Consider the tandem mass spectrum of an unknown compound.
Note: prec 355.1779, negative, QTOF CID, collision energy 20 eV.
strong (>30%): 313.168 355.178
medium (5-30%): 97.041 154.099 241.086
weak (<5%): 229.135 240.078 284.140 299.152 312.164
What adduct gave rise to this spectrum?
[M-H]-
Chemical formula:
C19H24N4O3
Putative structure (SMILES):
CCCCC(Nc1ccc2c(c1)CCC(=O)N2)C(=O)Nc1cc(C)on1
